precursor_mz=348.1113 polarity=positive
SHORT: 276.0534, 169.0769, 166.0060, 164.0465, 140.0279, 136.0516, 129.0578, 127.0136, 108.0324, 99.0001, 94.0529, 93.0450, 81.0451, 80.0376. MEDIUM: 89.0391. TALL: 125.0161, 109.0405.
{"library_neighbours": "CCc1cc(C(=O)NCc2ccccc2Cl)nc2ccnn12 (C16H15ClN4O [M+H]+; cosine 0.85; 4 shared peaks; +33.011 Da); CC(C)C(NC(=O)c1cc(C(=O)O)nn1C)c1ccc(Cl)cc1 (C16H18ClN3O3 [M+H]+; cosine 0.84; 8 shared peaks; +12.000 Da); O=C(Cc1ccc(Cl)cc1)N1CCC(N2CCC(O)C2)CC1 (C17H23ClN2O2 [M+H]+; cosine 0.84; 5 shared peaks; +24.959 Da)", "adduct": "[M+H]+", "candidate_formulas": "C17H18ClN3O3 (+1.0 ppm), C15H14F5N3O (-4.8 ppm), C14H18FNO8 (+6.9 ppm), C11H16F2N7O2P (-8.9 ppm); 79 CHNOPSFCl formulas within 10 ppm", "formula": "C17H18ClN3O3", "fragments": "276.0534 C13H11ClN3O2+, 125.0161 C7H6Cl+, 109.0405 C5H5N2O+, 89.0391 C7H5+, 81.0451 C4H5N2+", "smiles": "C1CC1CN(Cc1ccccc1Cl)C(=O)c1cc(C(=O)O)nn1C", "name": "5-{[(2-chlorophenyl)methyl](cyclopropylmethyl)carbamoyl}-1-methyl-1H-pyrazole-3-carboxylic acid", "instrument": "Bruker timsTOF Pro 2", "collision_energy": "60 eV", "ccs": "179.6"}
